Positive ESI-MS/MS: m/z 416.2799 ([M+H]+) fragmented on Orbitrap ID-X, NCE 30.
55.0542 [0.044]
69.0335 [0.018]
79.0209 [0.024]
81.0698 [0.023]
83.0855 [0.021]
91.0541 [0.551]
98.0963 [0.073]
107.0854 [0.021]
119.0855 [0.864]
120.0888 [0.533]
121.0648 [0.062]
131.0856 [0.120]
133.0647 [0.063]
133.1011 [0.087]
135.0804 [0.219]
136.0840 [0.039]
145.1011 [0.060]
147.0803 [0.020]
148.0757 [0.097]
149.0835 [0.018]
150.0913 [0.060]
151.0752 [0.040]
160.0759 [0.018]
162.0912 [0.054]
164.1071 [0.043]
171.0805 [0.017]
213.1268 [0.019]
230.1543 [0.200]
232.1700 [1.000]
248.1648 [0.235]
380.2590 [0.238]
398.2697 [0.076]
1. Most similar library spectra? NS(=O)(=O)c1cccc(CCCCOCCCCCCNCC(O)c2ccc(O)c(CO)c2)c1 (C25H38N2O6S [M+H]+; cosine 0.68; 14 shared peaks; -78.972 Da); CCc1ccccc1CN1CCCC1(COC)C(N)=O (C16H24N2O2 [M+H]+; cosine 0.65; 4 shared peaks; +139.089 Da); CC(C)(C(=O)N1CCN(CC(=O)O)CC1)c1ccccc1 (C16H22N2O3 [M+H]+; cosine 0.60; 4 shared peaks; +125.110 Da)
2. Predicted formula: C25H37NO4
3. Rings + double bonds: 8
4. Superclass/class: Benzyl alcohols
5. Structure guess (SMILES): OCc1cc(C(O)CNCCCCCCOCCCCc2ccccc2)ccc1O
6. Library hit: salmeterol
